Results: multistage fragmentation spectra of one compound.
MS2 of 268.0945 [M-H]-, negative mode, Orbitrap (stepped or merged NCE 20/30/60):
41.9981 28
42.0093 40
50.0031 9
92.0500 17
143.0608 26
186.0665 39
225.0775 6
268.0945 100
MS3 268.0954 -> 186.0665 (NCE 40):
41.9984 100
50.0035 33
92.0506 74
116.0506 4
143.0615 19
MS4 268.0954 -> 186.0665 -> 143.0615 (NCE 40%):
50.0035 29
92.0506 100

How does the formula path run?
C12H10N7O- -(C2H2N4)-> C10H8N3O- -(CHNO)-> C9H7N2-
Formula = C12H11N7O
Smiles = O=C(NCc1nn[nH]n1)c1ccn(-c2ccccc2)n1
